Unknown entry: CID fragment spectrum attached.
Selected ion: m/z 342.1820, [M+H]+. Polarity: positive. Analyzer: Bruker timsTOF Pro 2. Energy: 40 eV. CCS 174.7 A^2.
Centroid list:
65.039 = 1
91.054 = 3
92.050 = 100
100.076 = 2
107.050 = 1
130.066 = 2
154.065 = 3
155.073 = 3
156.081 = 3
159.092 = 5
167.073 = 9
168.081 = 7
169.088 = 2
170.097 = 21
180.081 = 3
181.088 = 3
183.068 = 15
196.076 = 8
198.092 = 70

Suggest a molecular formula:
C19H23N3O3
Structure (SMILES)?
COC1CC(C(N)=O)N(Cc2ccccc2OCc2cccnc2)C1
